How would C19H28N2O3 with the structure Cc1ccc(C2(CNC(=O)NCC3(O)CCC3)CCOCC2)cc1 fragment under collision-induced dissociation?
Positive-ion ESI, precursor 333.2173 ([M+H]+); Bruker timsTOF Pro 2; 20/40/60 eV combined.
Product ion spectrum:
DOMINANT: m/z 333.217 [C19H29N2O3+], 315.207 [C19H27N2O2+], 143.086 [C11H11+], 105.070 [C8H9+], 102.092 [C5H12NO+], 84.081 [C5H10N+]
INTERMEDIATE: m/z 232.134 [C14H18NO2+], 171.117 [C13H15+], 145.101 [C11H13+], 129.069 [C10H9+], 128.062 [C10H8+], 67.054 [C5H7+]
Collision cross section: 178.9
